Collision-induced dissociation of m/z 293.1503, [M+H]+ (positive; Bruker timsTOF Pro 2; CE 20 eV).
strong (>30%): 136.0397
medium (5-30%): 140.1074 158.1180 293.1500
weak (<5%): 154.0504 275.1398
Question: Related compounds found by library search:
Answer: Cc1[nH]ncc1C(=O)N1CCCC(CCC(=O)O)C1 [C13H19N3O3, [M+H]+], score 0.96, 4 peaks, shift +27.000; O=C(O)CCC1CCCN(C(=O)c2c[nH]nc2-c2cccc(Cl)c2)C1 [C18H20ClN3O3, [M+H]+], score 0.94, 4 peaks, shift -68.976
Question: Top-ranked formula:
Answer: C15H20N2O4
Question: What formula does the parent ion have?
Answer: C15H21N2O4+
Question: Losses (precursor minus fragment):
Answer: H2O (water) to 275.1398
Question: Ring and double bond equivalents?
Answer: 7
Question: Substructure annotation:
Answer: carboxylic acid; amide; pyridine; piperidine
Question: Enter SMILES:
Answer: Cc1ccc(C(=O)N2CCCCC2CCC(=O)O)c(=O)[nH]1
